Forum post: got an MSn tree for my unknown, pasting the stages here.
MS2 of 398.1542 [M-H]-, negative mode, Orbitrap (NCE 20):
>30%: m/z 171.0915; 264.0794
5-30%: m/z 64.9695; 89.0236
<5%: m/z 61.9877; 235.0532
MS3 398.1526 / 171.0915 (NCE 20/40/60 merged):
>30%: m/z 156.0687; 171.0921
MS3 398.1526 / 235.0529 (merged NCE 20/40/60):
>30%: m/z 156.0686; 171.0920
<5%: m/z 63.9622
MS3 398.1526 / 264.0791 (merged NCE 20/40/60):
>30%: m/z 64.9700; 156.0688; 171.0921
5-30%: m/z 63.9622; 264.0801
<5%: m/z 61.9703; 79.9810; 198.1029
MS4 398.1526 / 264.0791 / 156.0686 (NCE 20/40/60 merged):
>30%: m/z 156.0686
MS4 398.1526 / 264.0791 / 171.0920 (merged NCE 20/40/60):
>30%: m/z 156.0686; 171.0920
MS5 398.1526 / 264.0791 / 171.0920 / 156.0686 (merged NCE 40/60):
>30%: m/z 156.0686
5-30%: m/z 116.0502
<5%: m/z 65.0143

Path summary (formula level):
C21H24N3O3S-, minus C10H13NO3S gives C11H11N2-
What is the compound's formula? C21H25N3O3S
Molecular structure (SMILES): COc1ccc(CCS(=O)(=O)NCCc2ccc(-c3ccnn3C)cc2)cc1
